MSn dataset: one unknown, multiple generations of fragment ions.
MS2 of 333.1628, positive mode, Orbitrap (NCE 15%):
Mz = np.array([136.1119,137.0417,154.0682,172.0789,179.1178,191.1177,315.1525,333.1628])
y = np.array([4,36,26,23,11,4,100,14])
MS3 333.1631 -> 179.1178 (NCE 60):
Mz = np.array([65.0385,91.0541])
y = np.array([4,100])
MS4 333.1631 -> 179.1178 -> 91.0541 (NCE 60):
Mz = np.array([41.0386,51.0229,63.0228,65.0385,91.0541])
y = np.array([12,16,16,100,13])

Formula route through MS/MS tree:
C18H25N2O2S+ -(C8H10OS)-> C10H15N2O+ -(C3H8N2O)-> C7H7+
How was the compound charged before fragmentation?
[M+H]+
Neutral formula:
C18H24N2O2S
Deduced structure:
CC(O)(CNC(=O)NCCCc1ccccc1)Cc1ccsc1
